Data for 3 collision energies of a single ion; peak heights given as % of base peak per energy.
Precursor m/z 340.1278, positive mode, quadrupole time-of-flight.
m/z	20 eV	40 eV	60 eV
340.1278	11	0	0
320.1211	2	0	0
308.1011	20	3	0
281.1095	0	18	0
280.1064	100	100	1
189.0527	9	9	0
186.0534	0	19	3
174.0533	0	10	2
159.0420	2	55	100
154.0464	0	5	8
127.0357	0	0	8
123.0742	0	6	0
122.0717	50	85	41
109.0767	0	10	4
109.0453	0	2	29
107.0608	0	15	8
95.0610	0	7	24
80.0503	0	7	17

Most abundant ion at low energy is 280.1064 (C14H13F3N3+); at high energy it is 159.0420 (C8H6F3+).
Question: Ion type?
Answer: [M+H]+
Question: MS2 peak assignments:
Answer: 308.1011 C15H13F3N3O+, 280.1064 C14H13F3N3+, 186.0534 C9H7F3N+, 174.0533 C8H7F3N+, 159.0420 C8H6F3+, 122.0717 C6H8N3+, 109.0453 C7H6F+, 107.0608 C6H7N2+
Question: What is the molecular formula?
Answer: C16H16F3N3O2
Question: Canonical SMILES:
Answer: COC(C(=O)N1CCc2cn[nH]c2C1)c1ccccc1C(F)(F)F
